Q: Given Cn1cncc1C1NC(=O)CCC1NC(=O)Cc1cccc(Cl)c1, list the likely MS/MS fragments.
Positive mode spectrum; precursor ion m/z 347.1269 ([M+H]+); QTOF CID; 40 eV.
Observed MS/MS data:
- Tall, >30%: 178.0981	83.0616	125.0162
- Medium, 5-30%: 150.1035	195.1248	113.0720	136.0880	137.0741	347.1278	96.0455	95.0614
- Short, <5%: 109.0771	133.0767	124.0877	161.0715	85.0775	177.1147	160.0873
Collision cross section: 176.1
